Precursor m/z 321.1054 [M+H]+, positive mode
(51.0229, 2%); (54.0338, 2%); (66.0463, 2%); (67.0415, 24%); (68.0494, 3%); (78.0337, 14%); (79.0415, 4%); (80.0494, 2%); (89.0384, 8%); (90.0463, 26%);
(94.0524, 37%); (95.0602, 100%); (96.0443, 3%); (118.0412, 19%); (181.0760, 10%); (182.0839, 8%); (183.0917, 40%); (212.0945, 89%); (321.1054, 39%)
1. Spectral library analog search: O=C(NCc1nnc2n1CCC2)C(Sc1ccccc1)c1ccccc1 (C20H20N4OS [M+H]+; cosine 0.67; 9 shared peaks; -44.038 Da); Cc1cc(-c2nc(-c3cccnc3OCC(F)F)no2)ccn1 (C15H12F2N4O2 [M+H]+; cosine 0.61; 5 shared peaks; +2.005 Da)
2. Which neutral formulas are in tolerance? C19H16N2OS (-0.7 ppm), C14H19F2O4P (-2.4 ppm), C14H16F4N2S (+3.4 ppm), C13H18ClF5O (+4.7 ppm); 32 CHNOPSFCl formulas within 5 ppm
3. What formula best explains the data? C19H16N2OS
4. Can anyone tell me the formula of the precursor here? C19H17N2OS+
5. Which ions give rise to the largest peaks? 212.0945 C13H12N2O+; 183.0917 C12H11N2+; 181.0760 C12H9N2+; 118.0412 C8H6O+; 95.0602 C5H7N2+; 94.0524 C5H6N2+; 90.0463 C7H6+; 78.0337 C5H4N+
6. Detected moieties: amide; thioether; benzene ring; pyridine
7. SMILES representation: O=C(Nc1ccncc1)C(Sc1ccccc1)c1ccccc1
8. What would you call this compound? 2-phenyl-2-(phenylsulfanyl)-N-(pyridin-4-yl)acetamide
9. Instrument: Orbitrap ID-X, MSn scans merged into one pseudo-MS2
10. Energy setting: NCE 20/30/40/60 merged
